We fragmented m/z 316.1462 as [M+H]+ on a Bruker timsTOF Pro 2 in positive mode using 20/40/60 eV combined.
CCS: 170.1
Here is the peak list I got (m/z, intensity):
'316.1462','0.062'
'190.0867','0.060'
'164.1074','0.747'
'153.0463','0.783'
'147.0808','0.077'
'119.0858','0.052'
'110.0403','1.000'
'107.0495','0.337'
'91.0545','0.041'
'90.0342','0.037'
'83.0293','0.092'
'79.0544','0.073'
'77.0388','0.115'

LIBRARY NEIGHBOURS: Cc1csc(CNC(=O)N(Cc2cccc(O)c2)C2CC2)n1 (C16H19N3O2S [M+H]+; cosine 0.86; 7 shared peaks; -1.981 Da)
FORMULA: C17H18FN3O2
FRAGMENTS: 164.1074 C10H14NO+; 153.0463 C7H6FN2O+; 110.0403 C6H5FN+
SMILES: CC1CN(C(=O)NCc2ccc(F)cn2)Cc2ccccc2O1
